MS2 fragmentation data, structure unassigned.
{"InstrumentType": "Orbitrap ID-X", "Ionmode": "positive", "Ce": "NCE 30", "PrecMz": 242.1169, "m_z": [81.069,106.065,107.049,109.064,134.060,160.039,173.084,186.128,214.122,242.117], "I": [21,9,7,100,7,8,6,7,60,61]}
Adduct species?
[M+H-H2O]+
Main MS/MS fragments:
214.122 C14H16NO+, 160.039 C9H6NO2+, 109.064 C7H9O+, 106.065 C7H8N+, 81.069 C6H9+
Mass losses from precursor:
CO (carbon monoxide) to 214.122
Formula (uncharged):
C15H17NO3
How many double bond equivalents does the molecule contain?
8
Functional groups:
carboxylic acid; amide; benzene ring
Identify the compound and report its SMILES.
Cc1ccc(NC(=O)C2C3CCCC32)cc1C(=O)O
